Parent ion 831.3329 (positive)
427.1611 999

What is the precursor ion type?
[2M+Na]+
Anyone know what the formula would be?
C22H23F3N2O2
Instrument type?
Bruker timsTOF Pro 2
CE:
40 eV
Collision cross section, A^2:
283.4
